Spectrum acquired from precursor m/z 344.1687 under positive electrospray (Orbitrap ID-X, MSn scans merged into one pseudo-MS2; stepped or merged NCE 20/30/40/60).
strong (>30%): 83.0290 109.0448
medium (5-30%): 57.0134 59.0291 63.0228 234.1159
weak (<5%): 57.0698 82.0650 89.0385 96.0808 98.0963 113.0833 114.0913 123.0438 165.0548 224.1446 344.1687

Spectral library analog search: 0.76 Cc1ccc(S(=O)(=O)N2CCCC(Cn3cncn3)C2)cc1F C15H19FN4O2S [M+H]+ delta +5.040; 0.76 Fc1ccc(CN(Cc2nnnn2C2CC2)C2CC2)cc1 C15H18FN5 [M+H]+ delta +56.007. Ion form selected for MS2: [M+H]+. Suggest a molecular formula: C17H26FNO3S. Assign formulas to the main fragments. 234.1159 C10H20NO3S+; 109.0448 C7H6F+; 89.0385 C7H5+; 82.0650 C5H8N+; 63.0228 C5H3+. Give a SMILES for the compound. CCCCS(=O)(=O)N1CCC(COCc2ccc(F)cc2)CC1.
